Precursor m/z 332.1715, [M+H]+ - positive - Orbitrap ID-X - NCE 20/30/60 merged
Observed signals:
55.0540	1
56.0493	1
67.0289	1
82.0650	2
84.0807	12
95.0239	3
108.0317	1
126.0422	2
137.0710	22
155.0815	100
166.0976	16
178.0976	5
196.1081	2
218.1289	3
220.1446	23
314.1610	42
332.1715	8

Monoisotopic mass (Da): 331.1644
Which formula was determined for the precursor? C16H22N5O3+
Which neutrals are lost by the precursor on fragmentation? H2O (water) to 314.1610
Are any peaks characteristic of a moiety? 84.0807 = tetrahydropyridinium (piperidine type)
Composition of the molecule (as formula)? C16H21N5O3
Double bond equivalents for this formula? 9
Substructure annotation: carboxylic acid; amide; piperidine; pyrazole
Give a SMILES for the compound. OC(=O)c1cnn(C2CCN(C(=O)c3cc(CCC)[nH]n3)CC2)c1
